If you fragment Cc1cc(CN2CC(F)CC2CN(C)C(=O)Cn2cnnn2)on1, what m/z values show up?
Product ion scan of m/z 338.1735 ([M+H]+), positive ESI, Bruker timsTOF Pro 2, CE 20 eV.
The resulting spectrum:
338.174 28
310.168 30
268.146 24
214.123 60
197.109 547
183.093 999
170.110 37
163.087 22
128.083 84
114.072 34
96.045 74
85.077 69
